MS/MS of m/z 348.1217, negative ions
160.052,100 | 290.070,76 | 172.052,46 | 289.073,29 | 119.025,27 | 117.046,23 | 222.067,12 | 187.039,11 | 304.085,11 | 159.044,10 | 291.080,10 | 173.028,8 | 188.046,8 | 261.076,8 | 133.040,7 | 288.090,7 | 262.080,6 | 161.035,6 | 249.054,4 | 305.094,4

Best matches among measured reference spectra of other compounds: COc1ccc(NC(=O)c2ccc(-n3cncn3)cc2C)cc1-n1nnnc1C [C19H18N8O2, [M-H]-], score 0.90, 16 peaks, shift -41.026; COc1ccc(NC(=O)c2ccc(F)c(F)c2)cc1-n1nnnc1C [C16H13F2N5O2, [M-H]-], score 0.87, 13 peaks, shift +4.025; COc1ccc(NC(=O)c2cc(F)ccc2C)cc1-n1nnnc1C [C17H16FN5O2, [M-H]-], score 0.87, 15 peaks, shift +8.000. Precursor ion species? [M-H]-. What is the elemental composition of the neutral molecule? C17H15N7O2. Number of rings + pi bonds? 14. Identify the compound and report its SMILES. COc1ccc(NC(=O)c2ccc3nccn3c2)cc1-n1nnnc1C. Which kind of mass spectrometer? Bruker timsTOF Pro 2. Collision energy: 40 eV. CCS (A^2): 187.3.
